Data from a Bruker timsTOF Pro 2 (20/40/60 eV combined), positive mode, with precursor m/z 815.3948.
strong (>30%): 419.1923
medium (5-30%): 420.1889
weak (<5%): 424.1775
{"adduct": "[2M+Na]+", "neutral_mass": "396.2022", "formula": "C19H24N8O2", "fragments": "419.1923 C19H24N8NaO2+"}
